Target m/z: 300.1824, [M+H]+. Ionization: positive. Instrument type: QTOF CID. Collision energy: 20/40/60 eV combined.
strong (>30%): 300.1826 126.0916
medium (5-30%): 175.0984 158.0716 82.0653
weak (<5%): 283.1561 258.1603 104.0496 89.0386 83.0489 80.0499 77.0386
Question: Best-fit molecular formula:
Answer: C16H21N5O
Question: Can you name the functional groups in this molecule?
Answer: amide, secondary amine, benzene ring, piperidine
Question: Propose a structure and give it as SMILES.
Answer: O=C(CC1CCNCC1)NCc1cccc(-n2cncn2)c1
Question: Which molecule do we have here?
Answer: 2-(piperidin-4-yl)-N-{[3-(1H-1,2,4-triazol-1-yl)phenyl]methyl}acetamide
